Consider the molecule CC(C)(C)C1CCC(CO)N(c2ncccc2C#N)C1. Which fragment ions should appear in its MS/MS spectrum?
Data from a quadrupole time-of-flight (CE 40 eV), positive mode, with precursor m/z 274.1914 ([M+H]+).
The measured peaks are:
79.054 11 C6H7+
81.070 32 C6H9+
95.086 27 C7H11+
103.030 18 C6H3N2+
105.045 21 C6H5N2+
107.061 14 C6H7N2+
120.057 77 C6H6N3+
132.057 100 C7H6N3+
134.072 18 C7H8N3+
144.056 32 C8H6N3+
146.072 40 C8H8N3+
158.072 36 C9H8N3+
162.067 15 C8H8N3O+
172.088 30 C10H10N3+
200.120 16 C12H14N3+
256.181 32 C16H22N3+
CCS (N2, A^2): 164.8
